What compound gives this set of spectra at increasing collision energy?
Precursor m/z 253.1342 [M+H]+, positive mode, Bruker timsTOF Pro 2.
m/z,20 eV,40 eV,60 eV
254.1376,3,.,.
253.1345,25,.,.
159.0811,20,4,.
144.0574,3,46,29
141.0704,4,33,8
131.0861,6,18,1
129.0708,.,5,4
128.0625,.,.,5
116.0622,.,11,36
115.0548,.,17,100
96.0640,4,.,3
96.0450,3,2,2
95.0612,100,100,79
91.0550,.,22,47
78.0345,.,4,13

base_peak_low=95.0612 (C5H7N2+); base_peak_high=115.0548 (C9H7+)
1. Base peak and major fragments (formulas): 159.0811 C11H11O+; 144.0574 C10H8O+; 141.0704 C11H9+; 131.0861 C10H11+; 116.0622 C9H8+; 115.0548 C9H7+; 95.0612 C5H7N2+; 91.0550 C7H7+
2. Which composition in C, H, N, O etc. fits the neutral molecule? C16H16N2O
3. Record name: 2-methyl-3-phenyl-N-(pyridin-4-yl)cyclopropane-1-carboxamide
4. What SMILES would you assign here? CC1C(C(=O)Nc2ccncc2)C1c1ccccc1
